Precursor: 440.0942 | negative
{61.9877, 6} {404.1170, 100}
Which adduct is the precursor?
[M+Cl]-
Give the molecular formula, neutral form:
C23H20ClN3O2
Which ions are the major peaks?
404.1170 C23H19ClN3O2-
2D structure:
O=C(NCC1(c2ccc(Cl)cc2)CC1)c1ccc(NC(=O)c2ccncc2)cc1
Which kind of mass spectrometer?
Orbitrap ID-X
Collision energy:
NCE 20
